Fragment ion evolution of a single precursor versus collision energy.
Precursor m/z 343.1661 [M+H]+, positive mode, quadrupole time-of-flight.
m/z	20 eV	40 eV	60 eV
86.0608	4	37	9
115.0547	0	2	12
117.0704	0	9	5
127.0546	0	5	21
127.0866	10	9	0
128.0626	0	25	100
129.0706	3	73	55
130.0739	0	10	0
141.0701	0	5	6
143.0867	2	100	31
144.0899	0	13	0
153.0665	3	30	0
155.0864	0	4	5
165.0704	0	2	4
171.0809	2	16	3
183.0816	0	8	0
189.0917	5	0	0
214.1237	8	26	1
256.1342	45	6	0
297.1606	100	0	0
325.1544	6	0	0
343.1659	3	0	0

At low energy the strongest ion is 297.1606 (C18H21N2O2+), but at high energy 128.0626 (C10H8+) outgrows it.
{"fragments": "297.1606 C18H21N2O2+, 214.1237 C14H16NO+, 171.0809 C12H11O+, 153.0665 C7H9N2O2+, 143.0867 C11H11+, 129.0706 C10H9+, 128.0626 C10H8+, 127.0866 C6H11N2O+", "formula": "C19H22N2O4", "smiles": "Cc1noc(C)c1N(C)C(=O)CC1(C(=O)O)CCCc2ccccc21"}
